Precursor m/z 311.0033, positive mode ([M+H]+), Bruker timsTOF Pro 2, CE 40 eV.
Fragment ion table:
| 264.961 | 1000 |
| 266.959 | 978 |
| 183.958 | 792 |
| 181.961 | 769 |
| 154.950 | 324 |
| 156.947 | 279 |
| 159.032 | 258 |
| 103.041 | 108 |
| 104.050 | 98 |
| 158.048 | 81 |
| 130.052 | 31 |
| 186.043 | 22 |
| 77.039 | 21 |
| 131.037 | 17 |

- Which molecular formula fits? C12H11BrN2O3
- Functional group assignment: ester, phenol, benzene ring, pyrazole, aryl bromide
- Canonical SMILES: CCOC(=O)c1nn(-c2ccc(Br)cc2)cc1O
- Title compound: ethyl 1-(4-bromophenyl)-4-hydroxy-1H-pyrazole-3-carboxylate
